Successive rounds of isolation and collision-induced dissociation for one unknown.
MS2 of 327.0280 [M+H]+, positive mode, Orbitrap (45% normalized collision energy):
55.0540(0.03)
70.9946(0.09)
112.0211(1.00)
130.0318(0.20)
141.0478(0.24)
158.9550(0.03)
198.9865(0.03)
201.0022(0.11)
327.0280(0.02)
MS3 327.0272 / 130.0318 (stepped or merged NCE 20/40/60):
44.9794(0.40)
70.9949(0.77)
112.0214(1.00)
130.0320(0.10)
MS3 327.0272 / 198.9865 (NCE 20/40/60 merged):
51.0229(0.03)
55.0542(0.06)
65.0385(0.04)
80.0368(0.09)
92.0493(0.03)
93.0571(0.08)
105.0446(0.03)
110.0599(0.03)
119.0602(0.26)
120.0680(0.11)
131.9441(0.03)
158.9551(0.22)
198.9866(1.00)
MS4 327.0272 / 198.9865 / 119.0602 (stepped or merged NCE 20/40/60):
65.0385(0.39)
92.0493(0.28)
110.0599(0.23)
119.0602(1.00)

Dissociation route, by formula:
C12H16BrN4S+, minus C5H8N2S gives C7H8BrN2+, minus BrH gives C7H7N2+
Provide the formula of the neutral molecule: C12H15BrN4S
Tentative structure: C1C(Cn2cc(Br)cn2)CN1Cc1csc(C)n1
